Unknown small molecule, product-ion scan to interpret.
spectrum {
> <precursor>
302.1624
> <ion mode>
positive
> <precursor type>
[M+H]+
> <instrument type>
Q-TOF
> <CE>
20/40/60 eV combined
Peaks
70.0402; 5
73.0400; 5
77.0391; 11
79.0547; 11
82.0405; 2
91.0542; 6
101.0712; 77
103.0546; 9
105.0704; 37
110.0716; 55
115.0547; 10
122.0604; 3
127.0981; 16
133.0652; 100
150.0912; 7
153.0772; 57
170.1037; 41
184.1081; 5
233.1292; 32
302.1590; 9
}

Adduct [M+H]+ -> M = 302.1624 - 1.0073 = 301.1551 Da
Formula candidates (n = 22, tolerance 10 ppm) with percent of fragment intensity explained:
C12H20FN5O3 +0.4 ppm, 98%
C15H19N5O2 +4.1 ppm, 100%
C12H23N5O2S -7.0 ppm, 91%
C15H19N5O2 is favoured by the fragmentation data (+4.1 ppm; RDBE 9).
Sub-formulas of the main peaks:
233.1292 C13H17N2O2+, loss of C2H3N3
170.1037 C6H12N5O+, loss of C9H8O
153.0772 C6H9N4O+, loss of C9H11NO
133.0652 C9H9O+, loss of C6H11N5O
127.0981 C5H11N4+, loss of C10H9NO2
110.0716 C5H8N3+, loss of C10H12N2O2
105.0704 C8H9+, loss of C7H11N5O2
101.0712 C4H9N2O+, loss of C11H11N3O
79.0547 C6H7+, loss of C9H13N5O2
Candidate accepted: O=C(NCCCn1cncn1)NC1c2ccccc2CC1O, C15H19N5O2.
